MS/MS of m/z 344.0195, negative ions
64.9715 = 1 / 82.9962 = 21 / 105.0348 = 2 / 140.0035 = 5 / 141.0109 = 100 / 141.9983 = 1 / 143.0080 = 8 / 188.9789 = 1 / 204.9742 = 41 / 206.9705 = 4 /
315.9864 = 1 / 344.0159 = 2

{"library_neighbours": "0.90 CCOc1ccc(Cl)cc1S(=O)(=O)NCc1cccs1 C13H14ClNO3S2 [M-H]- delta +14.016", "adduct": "[M-H]-", "neutral_mass": "345.0260", "candidate_formulas": "C14H16ClNO3S2 (+2.2 ppm), C12H12F5NOS2 (-3.7 ppm), C8H17ClN5O2PS2 (+5.2 ppm), C12H12NO9P (+5.2 ppm), C9H5F6N5O3 (-8.4 ppm); 114 CHNOPSFCl formulas within 10 ppm", "formula": "C14H16ClNO3S2", "fragments": "204.9742 C7H6ClO3S-; 141.0109 C7H6ClO-; 140.0035 C7H5ClO-; 82.9962 C4H3S-", "smiles": "CCOc1cc(C)c(Cl)cc1S(=O)(=O)NCc1cccs1", "instrument": "Bruker timsTOF Pro 2", "collision_energy": "40 eV", "ccs": "175.4"}
